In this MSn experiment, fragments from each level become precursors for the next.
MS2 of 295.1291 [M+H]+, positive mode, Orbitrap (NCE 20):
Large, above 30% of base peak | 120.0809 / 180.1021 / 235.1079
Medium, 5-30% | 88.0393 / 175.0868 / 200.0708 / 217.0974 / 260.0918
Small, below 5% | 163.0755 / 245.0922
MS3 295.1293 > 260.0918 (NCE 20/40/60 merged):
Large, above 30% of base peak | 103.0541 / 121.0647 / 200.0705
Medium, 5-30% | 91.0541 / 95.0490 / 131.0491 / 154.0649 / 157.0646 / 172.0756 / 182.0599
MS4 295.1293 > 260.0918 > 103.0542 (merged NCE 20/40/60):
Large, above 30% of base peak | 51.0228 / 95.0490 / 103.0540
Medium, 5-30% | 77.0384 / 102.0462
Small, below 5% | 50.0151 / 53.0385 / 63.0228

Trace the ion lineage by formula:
C14H19N2O5+ -(H5NO)-> C14H14NO4+ -(C6H7NO4)-> C8H7+
FORMULA: C14H18N2O5
SMILES: COC(=O)C(Cc1ccccc1)NC(=O)C(N)CC(=O)O
NAME: aspartame
